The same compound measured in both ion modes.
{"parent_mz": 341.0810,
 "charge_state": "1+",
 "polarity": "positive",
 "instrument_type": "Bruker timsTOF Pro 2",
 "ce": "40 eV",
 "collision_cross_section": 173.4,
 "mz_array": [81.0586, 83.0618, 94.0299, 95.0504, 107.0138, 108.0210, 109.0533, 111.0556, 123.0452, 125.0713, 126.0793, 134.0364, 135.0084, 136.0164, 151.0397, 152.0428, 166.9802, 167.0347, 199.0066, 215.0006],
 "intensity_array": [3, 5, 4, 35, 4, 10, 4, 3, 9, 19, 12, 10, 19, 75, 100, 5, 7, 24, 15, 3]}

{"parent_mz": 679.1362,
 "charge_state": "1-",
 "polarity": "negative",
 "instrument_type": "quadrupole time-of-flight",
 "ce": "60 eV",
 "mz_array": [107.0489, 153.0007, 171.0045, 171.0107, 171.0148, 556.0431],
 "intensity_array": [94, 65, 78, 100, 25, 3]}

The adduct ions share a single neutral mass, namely 340.0737 from 341.0810 as [M+H]+, 340.0717 from 679.1362 as [2M-H]-.
{"formula": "C14H16N2O6S", "fragments": "from the [M+H]+ precursor, 199.0066 C8H7O4S+, 151.0397 C8H7O3+, 135.0084 C7H3O3+, 125.0713 C6H9N2O+, 95.0504 C6H7O+", "smiles": "CCc1noc(C)c1NS(=O)(=O)c1ccc(OC)c(C(=O)O)c1"}
